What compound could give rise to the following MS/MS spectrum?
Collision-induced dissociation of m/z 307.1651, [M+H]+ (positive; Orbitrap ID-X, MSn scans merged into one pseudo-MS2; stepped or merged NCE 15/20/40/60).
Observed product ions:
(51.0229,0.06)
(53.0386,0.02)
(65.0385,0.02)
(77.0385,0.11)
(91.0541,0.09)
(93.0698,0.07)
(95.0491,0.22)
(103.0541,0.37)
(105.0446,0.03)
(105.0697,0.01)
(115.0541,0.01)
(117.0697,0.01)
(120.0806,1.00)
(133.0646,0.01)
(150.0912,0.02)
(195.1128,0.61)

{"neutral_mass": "306.1580", "precursor_ion": "C16H23N2O4+", "fragments": "195.1128 C10H15N2O2+, 120.0806 C8H10N+, 103.0541 C8H7+", "diagnostic_ions": "91.0541 = benzyl/tropylium; 77.0385 = phenyl", "formula": "C16H22N2O4", "rdbe": "7", "groups": "amide, alcohol, carbamate, benzene ring", "smiles": "NC(=O)C(O)C(Cc1ccccc1)NC(=O)OC1CCCC1"}
